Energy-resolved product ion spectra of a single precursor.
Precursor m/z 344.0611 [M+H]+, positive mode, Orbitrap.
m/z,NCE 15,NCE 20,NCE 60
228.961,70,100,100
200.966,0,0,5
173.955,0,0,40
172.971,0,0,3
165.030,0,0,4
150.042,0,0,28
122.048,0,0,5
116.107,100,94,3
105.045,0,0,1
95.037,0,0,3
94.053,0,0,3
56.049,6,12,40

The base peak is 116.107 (C6H14NO+) when the collision energy is low and 228.961 (C7H6BrN2O2+) when it is high.
1. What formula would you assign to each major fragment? 228.961 C7H6BrN2O2+; 173.955 C5H5BrNO+; 150.042 C7H6N2O2+; 116.107 C6H14NO+; 56.049 C3H6N+
2. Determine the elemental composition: C13H18BrN3O3
3. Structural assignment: CC(C)OC1CN(C(=O)Nc2cn(C)cc(Br)c2=O)C1
